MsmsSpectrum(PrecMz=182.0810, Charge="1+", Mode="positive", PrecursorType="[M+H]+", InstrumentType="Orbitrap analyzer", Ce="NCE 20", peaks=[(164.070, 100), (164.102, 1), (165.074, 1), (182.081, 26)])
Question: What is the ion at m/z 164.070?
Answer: C9H10NO2+
Question: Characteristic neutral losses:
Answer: H2O (water) to 164.070
Question: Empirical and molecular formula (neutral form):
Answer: C9H11NO3
Question: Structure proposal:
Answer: Cc1cc(C)n(C)c(=O)c1C(=O)O
